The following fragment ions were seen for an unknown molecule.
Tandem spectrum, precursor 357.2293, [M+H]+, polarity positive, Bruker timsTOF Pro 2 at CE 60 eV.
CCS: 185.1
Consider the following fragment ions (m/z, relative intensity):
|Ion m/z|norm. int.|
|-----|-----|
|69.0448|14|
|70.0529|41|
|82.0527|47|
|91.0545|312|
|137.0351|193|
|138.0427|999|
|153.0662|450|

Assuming [M+H]+, what neutral mass results? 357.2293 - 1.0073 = 356.2220 Da.
Accurate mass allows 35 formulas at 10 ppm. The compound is C20H28N4O2 (+2.2 ppm, 9 rings plus double bonds).
What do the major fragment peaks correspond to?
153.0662 C7H9N2O2+, loss of C13H20N2
138.0427 C6H6N2O2+, loss of C14H23N2
137.0351 C6H5N2O2+, loss of C14H24N2
91.0545 C7H7+, loss of C13H22N4O2; benzyl/tropylium
82.0527 C4H6N2+, loss of C16H23N2O2
Everything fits COc1c(C(=O)N(C)C2CCN(Cc3ccccc3)CC2)c(C)nn1C, a C20H28N4O2 molecule.
